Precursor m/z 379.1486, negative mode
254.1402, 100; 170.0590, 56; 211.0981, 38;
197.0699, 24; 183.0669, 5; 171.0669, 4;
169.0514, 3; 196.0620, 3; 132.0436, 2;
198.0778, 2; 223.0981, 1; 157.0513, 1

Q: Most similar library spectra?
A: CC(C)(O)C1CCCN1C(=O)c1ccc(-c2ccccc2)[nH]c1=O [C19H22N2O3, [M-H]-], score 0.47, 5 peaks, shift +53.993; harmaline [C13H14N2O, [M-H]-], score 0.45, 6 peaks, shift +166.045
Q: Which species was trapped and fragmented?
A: [M-H]-
Q: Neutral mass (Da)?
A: 380.1572
Q: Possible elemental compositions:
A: C10H27F2N6O3PS (-3.2 ppm), C16H27Cl2FN4O (+3.4 ppm), C17H19F3N6O (-3.6 ppm), C24H25ClO2 (+4.1 ppm), C12H25FN8OS2 (-4.7 ppm); 55 CHNOPSFCl formulas within 5 ppm
Q: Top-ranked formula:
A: C17H19F3N6O
Q: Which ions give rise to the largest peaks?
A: 254.1402 C14H16N5-, 211.0981 C12H11N4-, 197.0699 C10H7N5-, 183.0669 C10H7N4-, 170.0590 C9H6N4-
Q: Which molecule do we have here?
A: Upadacitinib
Q: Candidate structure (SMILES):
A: CCC1CN(C(=O)NCC(F)(F)F)CC1c1cnc2cnc3[nH]ccc3n12
Q: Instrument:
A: Orbitrap ID-X
Q: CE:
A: NCE 60
